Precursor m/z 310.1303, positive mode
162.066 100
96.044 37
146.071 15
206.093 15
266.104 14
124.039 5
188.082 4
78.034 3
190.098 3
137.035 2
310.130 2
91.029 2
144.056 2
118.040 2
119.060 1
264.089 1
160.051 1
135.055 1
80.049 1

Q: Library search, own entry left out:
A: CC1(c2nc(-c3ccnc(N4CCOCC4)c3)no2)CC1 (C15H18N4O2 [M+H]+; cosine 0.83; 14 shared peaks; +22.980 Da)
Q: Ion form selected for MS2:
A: [M+H]+
Q: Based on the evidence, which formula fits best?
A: C16H15N5O2
Q: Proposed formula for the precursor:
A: C16H16N5O2+
Q: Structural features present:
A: pyridine, morpholine
Q: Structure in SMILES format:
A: c1ccc(-c2nc(-c3ccnc(N4CCOCC4)c3)no2)nc1
Q: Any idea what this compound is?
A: 4-{4-[5-(PYRIDIN-2-YL)-1,2,4-OXADIAZOL-3-YL]PYRIDIN-2-YL}MORPHOLINE
Q: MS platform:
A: Orbitrap ID-X
Q: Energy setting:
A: NCE 60
